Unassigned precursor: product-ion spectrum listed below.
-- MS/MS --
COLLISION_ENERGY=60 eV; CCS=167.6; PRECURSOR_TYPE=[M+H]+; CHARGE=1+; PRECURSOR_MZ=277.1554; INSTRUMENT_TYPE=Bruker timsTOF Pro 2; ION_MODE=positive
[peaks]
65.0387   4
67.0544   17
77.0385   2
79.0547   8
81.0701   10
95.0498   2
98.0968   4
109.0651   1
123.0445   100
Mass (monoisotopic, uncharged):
276.1474
Precursor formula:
C15H21N2O3+
Major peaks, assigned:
123.0445 C7H7O2+; 98.0968 C6H12N+; 81.0701 C6H9+; 79.0547 C6H7+; 67.0544 C5H7+; 65.0387 C5H5+
Which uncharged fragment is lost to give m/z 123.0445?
C8H14N2O
Elemental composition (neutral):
C15H20N2O3
Does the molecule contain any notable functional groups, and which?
amide, lactam, piperazine, furan
Give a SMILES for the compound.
Cc1cc(C(=O)N2CC(=O)NC3CCCCC32)oc1C
